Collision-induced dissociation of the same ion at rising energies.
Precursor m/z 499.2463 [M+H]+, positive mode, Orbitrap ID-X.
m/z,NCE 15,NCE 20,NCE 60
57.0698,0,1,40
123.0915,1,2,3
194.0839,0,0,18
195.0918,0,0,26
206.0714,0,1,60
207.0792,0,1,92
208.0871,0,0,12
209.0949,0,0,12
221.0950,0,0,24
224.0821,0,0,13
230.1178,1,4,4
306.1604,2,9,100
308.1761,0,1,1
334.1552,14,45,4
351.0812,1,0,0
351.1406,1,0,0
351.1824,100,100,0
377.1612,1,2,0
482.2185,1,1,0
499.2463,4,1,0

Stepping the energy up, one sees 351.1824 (C20H23N4O2+) lose its lead to 306.1604 (C19H20N3O+).
{"formula": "C28H30N6O3", "smiles": "CNc1cccc(NC(=O)NC2N=C(c3ccccn3)c3ccccc3N(CC(=O)C(C)(C)C)C2=O)c1", "name": "Sograzepide"}
